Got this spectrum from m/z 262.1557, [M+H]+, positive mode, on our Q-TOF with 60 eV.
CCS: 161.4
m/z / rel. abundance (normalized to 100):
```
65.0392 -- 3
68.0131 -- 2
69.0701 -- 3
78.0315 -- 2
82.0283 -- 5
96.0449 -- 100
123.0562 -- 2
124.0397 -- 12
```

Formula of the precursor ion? C14H20N3O2+
Determine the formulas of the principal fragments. 124.0397 C6H6NO2+; 96.0449 C5H6NO+; 82.0283 C4H4NO+; 69.0701 C5H9+; 65.0392 C5H5+
Molecular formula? C14H19N3O2
Which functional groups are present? amide, nitrile
Any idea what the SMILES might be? Cc1cc(CC(=O)N(CCC#N)CC2CCC2)no1
